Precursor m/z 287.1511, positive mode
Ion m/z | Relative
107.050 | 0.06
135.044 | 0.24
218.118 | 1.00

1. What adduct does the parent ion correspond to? [M+H]+
2. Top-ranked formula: C15H18N4O2
3. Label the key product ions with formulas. 218.118 C13H16NO2+; 135.044 C8H7O2+; 107.050 C7H7O+
4. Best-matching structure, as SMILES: O=C(c1ccoc1C1CC1)N1CCCC1Cn1cncn1
5. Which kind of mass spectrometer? Bruker timsTOF Pro 2
6. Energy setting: 20 eV
